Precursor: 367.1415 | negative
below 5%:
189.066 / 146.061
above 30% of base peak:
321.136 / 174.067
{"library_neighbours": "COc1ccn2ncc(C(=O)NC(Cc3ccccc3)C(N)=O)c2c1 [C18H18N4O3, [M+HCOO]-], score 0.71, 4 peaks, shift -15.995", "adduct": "[M+HCOO]-", "candidate_formulas": "C18H18N4O2 (+1.0 ppm), C15H27FO2S2 (-1.1 ppm), C11H23FN6S2 (+7.2 ppm); 40 CHNOPSFCl formulas within 10 ppm", "formula": "C18H18N4O2", "fragments": "321.136 C18H17N4O2-, 174.067 C9H8N3O-, 146.061 C9H8NO-", "smiles": "N#Cc1ccc(CNC(=O)NCCc2cccc(C(N)=O)c2)cc1", "name": "3-[2-({[(4-cyanophenyl)methyl]carbamoyl}amino)ethyl]benzamide", "instrument": "Bruker timsTOF Pro 2", "collision_energy": "20 eV", "ccs": "187.5"}
